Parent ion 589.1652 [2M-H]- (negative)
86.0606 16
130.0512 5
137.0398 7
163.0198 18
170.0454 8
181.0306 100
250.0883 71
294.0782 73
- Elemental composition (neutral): C14H14FNO5
- Formula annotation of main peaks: 294.0782 C14H13FNO5-, 250.0883 C13H13FNO3-, 170.0454 C7H8NO4-, 163.0198 C9H4FO2-, 86.0606 C4H8NO-
- Proposed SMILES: C1COCC(C(=O)O)N1C(=O)C1Cc2cc(F)ccc2O1
- MS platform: Bruker timsTOF Pro 2
- Collision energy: 40 eV
- Collision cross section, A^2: 228.9
